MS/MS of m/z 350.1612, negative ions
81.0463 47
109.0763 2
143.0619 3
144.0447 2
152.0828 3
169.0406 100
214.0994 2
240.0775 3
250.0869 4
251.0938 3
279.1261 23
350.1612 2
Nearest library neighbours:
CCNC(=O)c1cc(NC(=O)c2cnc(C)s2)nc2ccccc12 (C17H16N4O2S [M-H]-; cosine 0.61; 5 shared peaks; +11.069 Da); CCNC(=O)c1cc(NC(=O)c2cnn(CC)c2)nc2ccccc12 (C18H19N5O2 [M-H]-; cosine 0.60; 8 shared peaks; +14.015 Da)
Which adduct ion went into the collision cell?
[M-H]-
Mass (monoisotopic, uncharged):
351.1695
Formulas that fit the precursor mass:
C16H25ClF3N3 (-1.2 ppm), C11H22F5N5O2 (-2.5 ppm), C19H21N5O2 (-3.0 ppm), C11H23ClFN9O (-3.8 ppm), C17H20F3N5 (+4.0 ppm); 39 CHNOPSFCl formulas within 10 ppm
Based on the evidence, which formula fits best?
C19H21N5O2
Determine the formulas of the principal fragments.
279.1261 C16H15N4O-, 169.0406 C10H5N2O-, 81.0463 C4H5N2-
Present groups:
amide; benzene ring; pyridine; pyrazole
Q: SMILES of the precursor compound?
CCNC(=O)c1cc(NC(=O)c2cc(C)nn2CC)nc2ccccc12
Which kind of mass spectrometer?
Bruker timsTOF Pro 2
Energy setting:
40 eV
CCS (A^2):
193.7
